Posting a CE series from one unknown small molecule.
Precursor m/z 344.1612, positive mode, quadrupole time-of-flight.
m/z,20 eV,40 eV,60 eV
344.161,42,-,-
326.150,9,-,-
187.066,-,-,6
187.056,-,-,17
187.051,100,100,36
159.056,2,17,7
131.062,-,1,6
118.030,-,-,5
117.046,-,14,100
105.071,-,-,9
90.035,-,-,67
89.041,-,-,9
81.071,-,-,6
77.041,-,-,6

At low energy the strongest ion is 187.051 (C10H7N2O2+), but at high energy 117.046 (C7H5N2+) outgrows it.
Precursor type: [M+H]+
What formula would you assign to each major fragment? 187.051 C10H7N2O2+, 159.056 C9H7N2O+, 117.046 C7H5N2+, 90.035 C6H4N+
Formula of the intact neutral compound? C18H21N3O4
Output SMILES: Cc1nc(-c2cccc(C(=O)N3CCCC(CCC(=O)O)C3)c2)no1
